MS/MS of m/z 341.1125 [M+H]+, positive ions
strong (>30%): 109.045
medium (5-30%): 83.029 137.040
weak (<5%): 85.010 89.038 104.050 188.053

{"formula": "C19H17FN2OS", "fragments": "137.040 C8H6FO+, 109.045 C7H6F+", "diagnostic_ions": "109.045 = fluorobenzyl", "groups": "amide; benzene ring; thiazole; aryl fluoride", "smiles": "Cc1c(F)cccc1C(=O)NCCc1csc(-c2ccccc2)n1", "instrument": "Bruker timsTOF Pro 2", "collision_energy": "60 eV", "ccs": "178.8"}
